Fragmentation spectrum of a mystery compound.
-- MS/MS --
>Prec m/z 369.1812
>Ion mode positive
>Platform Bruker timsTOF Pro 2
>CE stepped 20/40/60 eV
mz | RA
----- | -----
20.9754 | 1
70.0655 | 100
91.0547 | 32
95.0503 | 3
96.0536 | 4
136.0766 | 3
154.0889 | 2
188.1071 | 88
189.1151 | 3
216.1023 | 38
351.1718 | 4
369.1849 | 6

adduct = [M+H]+
neutral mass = 368.1736
formula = C21H24N2O4
groups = amide, benzene ring, morpholine, pyrrolidine, furan
smiles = O=C(C1CCCN1C(=O)Cc1ccccc1)N1CCOC(c2ccco2)C1
